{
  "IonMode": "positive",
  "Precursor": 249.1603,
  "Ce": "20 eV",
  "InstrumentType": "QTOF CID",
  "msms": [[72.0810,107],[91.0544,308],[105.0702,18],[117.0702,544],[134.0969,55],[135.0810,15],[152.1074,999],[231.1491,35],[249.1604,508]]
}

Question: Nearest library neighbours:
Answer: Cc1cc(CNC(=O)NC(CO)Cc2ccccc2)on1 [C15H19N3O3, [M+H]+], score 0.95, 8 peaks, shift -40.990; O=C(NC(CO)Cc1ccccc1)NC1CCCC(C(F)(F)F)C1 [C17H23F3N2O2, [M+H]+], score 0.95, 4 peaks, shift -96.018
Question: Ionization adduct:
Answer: [M+H]+
Question: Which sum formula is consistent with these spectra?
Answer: C14H20N2O2
Question: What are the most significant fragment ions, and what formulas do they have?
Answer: 152.1074 C9H14NO+, 117.0702 C9H9+, 91.0544 C7H7+
Question: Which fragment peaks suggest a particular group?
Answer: 91.0544 = benzyl/tropylium
Question: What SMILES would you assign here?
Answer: C=C(C)CNC(=O)NC(CO)Cc1ccccc1
Question: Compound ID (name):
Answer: 1-[(2S)-1-hydroxy-3-phenylpropan-2-yl]-3-(2-methylprop-2-en-1-yl)urea
